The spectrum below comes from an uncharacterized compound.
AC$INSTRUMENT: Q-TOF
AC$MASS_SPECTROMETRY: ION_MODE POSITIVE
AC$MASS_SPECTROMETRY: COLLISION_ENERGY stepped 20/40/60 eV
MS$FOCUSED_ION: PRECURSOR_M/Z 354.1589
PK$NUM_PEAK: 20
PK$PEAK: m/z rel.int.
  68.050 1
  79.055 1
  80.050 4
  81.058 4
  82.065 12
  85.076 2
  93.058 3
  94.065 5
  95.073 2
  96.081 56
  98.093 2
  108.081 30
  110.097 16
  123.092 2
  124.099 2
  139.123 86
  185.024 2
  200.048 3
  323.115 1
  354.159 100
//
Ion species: [M+H]+
Molecular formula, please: C17H24ClN3O3
Inferred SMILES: COc1cc(OC)c(NC(=O)CN2CC3CCN(C)C3C2)cc1Cl
